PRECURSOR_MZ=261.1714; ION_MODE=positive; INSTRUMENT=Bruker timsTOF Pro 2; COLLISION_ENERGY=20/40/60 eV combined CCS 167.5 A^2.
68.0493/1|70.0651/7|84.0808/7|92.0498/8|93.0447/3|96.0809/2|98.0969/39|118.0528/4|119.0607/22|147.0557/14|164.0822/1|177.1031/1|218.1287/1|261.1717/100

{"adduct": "[M+H]+", "neutral_mass": "260.1637", "formula": "C14H20N4O", "fragments": "147.0557 C8H7N2O+, 119.0607 C7H7N2+, 98.0969 C6H12N+", "name": "2-cyclopropyl-N-[(1-methylpyrrolidin-2-yl)methyl]pyrimidine-5-carboxamide", "smiles": "CN1CCCC1CNC(=O)c1cnc(C2CC2)nc1"}
